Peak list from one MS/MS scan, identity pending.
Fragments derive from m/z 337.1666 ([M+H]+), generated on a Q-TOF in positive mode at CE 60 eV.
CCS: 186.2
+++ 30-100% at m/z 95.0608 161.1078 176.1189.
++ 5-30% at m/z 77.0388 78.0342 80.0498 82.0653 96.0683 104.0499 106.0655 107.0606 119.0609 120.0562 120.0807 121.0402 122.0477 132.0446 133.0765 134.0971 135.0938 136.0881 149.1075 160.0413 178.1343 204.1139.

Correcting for [M+H]+, the parent compound comes out at 337.1666 - 1.0073 = 336.1593 Da.
Candidates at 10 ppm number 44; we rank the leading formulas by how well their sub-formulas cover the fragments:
C16H21FN4O3 -1.3 ppm, 100%
C14H21ClN8 +4.6 ppm, 99%
C12H17FN10O +6.7 ppm, 99%
C19H20N4O2 +2.1 ppm, 97%
Same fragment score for C19H20N4O2 and C16H21FN4O3; reported formula C19H20N4O2 (error +2.1 ppm, RDBE 12).
Going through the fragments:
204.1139 C11H14N3O+, loss of C8H7NO
178.1343 C10H16N3+, loss of C9H5NO2
176.1189 C10H14N3+, loss of C9H7NO2
161.1078 C10H13N2+, loss of C9H8N2O2
133.0765 C8H9N2+, loss of C11H12N2O2
122.0477 C6H6N2O+, loss of C13H15N2O
121.0402 C6H5N2O+, loss of C13H16N2O
104.0499 C7H6N+, loss of C12H15N3O2
95.0608 C5H7N2+, loss of C14H14N2O2
Portions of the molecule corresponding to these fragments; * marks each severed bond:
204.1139 *C(=O)Nc1ccc(N2CCCCC2)cn1
178.1343 *Nc1ccc(N2CCCCC2)cn1
176.1189 *Nc1ccc(N2CCCCC2)cn1
161.1078 *c1ccc(N2CCCCC2)cn1
Formula C19H20N4O2 - structure O=C(Cc1noc2ccccc12)Nc1ccc(N2CCCCC2)cn1.
